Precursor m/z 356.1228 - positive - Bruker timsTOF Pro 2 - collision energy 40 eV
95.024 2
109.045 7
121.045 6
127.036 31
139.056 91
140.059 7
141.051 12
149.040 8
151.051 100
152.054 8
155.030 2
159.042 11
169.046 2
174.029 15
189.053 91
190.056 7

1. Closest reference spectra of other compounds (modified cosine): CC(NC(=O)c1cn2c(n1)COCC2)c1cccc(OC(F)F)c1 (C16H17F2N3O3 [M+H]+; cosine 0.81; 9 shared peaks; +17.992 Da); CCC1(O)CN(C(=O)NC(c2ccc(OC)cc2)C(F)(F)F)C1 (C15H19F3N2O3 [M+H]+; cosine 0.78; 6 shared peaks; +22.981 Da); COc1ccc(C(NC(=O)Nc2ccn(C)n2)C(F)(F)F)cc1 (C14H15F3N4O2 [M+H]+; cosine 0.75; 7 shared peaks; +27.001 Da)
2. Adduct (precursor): [M+H]+
3. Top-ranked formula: C16H16F3N3O3
4. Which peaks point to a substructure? 109.045 = fluorobenzyl
5. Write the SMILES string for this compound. COc1ccc(C(NC(=O)c2cc3n(n2)CCCO3)C(F)F)cc1F
